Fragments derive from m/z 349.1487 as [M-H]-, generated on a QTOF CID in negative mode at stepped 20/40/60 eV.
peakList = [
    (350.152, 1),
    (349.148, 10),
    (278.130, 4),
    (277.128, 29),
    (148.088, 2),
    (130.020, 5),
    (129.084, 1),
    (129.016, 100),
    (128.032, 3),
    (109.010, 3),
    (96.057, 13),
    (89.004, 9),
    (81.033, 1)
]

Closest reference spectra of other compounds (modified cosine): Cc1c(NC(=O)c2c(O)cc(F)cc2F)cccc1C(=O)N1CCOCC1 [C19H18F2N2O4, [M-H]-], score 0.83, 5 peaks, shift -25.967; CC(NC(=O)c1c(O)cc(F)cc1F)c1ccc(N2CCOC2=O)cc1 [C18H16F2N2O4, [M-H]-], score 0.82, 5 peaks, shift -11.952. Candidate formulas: C17H20F2N4O2 (+1.6 ppm), C21H28Cl2 (-2.4 ppm), C14H24ClF5N2 (+3.3 ppm), C17H29ClFO2P (-5.1 ppm), C13H16F2N10 (+9.2 ppm); 62 CHNOPSFCl formulas within 10 ppm. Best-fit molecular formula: C17H20F2N4O2. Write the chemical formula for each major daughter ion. 277.128 C14H15F2N4-, 129.016 C6H3F2O-, 96.057 C4H6N3-. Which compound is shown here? 2-(3,4-difluorophenoxy)-N-{2-ethyl-5H,6H,7H,8H-[1,2,4]triazolo[1,5-a]pyridin-8-yl}propanamide. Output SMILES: CCc1nc2n(n1)CCCC2NC(=O)C(C)Oc1ccc(F)c(F)c1.
